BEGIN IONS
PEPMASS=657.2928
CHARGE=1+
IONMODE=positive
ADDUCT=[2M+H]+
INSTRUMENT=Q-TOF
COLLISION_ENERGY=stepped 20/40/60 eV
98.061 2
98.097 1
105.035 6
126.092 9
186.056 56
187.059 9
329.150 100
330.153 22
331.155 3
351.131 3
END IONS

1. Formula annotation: C18H20N2O4
2. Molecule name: (1-ethyl-5-oxopyrrolidin-3-yl)methyl 3-methyl-5-phenyl-1,2-oxazole-4-carboxylate
3. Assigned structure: CCN1CC(COC(=O)c2c(C)noc2-c2ccccc2)CC1=O
